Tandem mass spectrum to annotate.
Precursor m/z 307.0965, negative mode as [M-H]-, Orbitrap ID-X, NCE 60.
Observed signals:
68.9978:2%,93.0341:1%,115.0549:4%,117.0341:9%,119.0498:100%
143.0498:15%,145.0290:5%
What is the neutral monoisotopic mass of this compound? 308.1049. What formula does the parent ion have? C19H15O4-. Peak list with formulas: 145.0290 C9H5O2-, 143.0498 C10H7O-, 119.0498 C8H7O-, 117.0341 C8H5O-, 115.0549 C9H7-. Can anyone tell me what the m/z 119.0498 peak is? C8H7O-. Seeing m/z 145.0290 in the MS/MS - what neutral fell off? C10H10O2. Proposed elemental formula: C19H16O4. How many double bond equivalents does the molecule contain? 12. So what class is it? Linear diarylheptanoids. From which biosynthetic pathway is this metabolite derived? Shikimates and Phenylpropanoids; Diarylheptanoids; Linear diarylheptanoids. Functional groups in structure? ketone, phenol, benzene ring. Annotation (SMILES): c1cc(C=CC(=O)CC(=O)C=Cc2ccc(O)cc2)ccc1O. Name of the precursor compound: Bisdemethoxycurcumin. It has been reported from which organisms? Curcuma longa, Curcuma zedoaria and 8 more.
